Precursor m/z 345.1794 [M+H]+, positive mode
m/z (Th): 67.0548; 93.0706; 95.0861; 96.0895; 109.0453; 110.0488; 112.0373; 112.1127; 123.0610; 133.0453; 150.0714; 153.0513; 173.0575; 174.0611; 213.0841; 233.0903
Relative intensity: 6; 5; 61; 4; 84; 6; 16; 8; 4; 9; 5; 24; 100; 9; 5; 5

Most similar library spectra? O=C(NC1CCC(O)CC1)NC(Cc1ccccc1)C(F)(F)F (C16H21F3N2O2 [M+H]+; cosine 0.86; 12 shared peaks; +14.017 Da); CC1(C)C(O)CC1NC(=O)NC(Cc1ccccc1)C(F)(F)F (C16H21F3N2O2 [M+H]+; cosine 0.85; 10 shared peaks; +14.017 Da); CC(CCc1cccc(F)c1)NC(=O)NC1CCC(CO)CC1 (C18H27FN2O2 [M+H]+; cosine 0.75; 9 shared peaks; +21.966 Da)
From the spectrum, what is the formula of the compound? C17H23F3N2O2
Note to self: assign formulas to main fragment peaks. 233.0903 C10H12F3N2O+, 173.0575 C9H8F3+, 153.0513 C9H7F2+, 133.0453 C9H6F+, 112.1127 C7H14N+, 112.0373 C3H5F3N+, 95.0861 C7H11+, 67.0548 C5H7+
What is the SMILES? CC(NC(=O)NC1CCC(CO)CC1)(c1ccccc1)C(F)(F)F
Instrument: Bruker timsTOF Pro 2
Collision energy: 40 eV
Collision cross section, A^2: 178.9
